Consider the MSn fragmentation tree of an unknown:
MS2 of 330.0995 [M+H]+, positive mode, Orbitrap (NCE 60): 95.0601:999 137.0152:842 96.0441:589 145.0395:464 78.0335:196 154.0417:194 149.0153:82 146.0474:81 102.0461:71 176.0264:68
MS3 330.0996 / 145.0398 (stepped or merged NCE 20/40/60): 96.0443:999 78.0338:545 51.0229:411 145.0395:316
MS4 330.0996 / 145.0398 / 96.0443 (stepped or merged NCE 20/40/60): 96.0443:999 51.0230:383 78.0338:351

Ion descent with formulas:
C17H17ClN3O2+, minus C9H12ClNO gives C8H5N2O+
FORMULA: C17H16ClN3O2
SMILES: COC(CNc1cc(=O)n2ccccc2n1)c1ccccc1Cl
NAME: 2-{[2-(2-chlorophenyl)-2-methoxyethyl]amino}-4H-pyrido[1,2-a]pyrimidin-4-one
